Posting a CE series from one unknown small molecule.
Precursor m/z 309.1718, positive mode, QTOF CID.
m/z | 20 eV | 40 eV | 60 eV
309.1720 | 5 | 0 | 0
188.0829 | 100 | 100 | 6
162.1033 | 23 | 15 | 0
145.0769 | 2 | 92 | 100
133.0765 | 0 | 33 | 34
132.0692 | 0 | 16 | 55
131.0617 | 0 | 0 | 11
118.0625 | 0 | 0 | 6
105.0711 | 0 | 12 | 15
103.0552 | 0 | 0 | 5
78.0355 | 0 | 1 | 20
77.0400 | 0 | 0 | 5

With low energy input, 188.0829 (C10H10N3O+) is the prominent product ion; with high energy input, 145.0769 (C9H9N2+) is.
1. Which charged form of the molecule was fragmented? [M+H]+
2. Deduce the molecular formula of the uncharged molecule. C18H20N4O
3. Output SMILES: c1cccc(C(C)NC(=O)NCCc2cn3ccccc3n2)c1
4. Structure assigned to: 3-(2-{imidazo[1,2-a]pyridin-2-yl}ethyl)-1-(1-phenylethyl)urea
